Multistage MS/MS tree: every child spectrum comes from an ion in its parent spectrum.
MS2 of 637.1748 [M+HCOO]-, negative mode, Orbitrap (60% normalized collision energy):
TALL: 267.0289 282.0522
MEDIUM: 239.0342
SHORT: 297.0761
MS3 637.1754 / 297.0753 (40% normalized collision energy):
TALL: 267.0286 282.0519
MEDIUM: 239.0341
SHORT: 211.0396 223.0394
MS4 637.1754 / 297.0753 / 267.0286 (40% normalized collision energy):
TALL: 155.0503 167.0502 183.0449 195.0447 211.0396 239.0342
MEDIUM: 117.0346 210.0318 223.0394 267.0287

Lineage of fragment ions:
C29H33O16-, minus C12H20O11 gives C17H13O5-, minus C2H6 gives C15H7O5-
Q: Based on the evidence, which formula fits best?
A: C28H32O14
Q: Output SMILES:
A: COc1ccc(-c2coc3c(OC)c(OC4OC(COC5OCC(O)(CO)C5O)C(O)C(O)C4O)ccc3c2=O)cc1
Q: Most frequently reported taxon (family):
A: Rutaceae
